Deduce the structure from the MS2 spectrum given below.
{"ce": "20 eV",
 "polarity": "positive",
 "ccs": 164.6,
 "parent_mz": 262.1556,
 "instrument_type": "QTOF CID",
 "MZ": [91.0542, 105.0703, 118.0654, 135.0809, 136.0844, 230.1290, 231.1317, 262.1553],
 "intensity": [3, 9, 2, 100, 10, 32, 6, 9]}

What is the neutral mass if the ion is [M+H]+? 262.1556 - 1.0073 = 261.1483 Da.
Searched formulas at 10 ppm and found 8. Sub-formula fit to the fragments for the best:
C14H19N3O2 +2.3 ppm, 90%
C9H20ClN7 +5.6 ppm, 62%
C7H16FN9O +8.2 ppm, 90%
Candidate C14H19N3O2 preferred (+2.3 ppm, RDBE 7); candidates such as C7H16FN9O achieve the same coverage only with more heteroatom kinds.
Going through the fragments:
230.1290 C13H16N3O+, loss of methanol (CH4O)
135.0809 C9H11O+, loss of C5H9N3O
105.0703 C8H9+, loss of C6H11N3O2
Answer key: N-{[4-(methoxymethyl)phenyl]methyl}-5-(propan-2-yl)-1,3,4-oxadiazol-2-amine (C14H19N3O2); SMILES c1cc(COC)ccc1CNc1nnc(C(C)C)o1
